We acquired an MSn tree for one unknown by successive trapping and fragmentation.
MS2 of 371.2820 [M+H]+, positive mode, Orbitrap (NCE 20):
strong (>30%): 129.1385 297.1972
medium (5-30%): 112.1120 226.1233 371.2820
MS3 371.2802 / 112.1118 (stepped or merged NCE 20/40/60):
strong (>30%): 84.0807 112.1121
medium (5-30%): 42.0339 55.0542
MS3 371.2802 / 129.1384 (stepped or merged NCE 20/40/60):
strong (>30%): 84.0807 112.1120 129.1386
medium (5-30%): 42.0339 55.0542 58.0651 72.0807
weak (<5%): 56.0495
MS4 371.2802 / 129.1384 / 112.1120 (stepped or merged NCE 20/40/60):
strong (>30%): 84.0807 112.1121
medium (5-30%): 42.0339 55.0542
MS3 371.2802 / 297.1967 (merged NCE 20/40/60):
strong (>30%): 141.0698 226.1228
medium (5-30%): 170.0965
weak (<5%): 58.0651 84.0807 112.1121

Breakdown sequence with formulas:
C22H35N4O+, minus C15H21N3O gives C7H14N+
C22H35N4O+, minus C15H18N2O gives C7H17N2+, minus H3N gives C7H14N+
C22H35N4O+, minus C3H10N2 gives C19H25N2O+
- Neutral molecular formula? C22H34N4O
- Suggested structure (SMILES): NCCCNCCCCNCCCNC(=O)Cc1cccc2ccccc12
- Exam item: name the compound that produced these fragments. Naspm
